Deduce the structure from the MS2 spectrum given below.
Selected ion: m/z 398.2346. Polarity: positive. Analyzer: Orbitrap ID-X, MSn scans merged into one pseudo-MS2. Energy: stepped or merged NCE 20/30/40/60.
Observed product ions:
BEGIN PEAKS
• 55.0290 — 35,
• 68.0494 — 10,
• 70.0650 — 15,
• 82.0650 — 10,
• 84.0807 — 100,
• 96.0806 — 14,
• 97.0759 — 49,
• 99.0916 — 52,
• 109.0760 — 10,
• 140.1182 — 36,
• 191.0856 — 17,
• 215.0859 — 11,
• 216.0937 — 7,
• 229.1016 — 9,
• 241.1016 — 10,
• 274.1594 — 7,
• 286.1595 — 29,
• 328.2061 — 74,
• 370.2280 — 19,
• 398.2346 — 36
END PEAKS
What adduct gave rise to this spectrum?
[M+H]+
Proposed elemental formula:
C25H27N5
Proposed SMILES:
C1=Cc2ccccc2C(=C2CCN(CCCCc3nn[nH]n3)CC2)c2ccccc21
Name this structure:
AT-56
